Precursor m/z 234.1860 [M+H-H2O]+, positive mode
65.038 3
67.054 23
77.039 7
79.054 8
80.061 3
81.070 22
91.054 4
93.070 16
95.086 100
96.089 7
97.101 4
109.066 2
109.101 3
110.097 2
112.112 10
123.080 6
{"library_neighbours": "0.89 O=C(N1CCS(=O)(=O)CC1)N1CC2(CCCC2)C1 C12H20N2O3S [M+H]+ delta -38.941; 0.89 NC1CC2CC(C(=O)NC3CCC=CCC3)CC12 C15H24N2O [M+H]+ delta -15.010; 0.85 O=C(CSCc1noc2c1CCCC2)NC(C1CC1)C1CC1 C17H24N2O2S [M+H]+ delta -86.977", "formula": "C15H25NO2", "precursor_ion": "C15H24NO+", "smiles": "O=C(CC1=CCCCC1)NCC1CCCC(O)C1", "instrument": "Bruker timsTOF Pro 2", "collision_energy": "40 eV", "ccs": "158.6"}
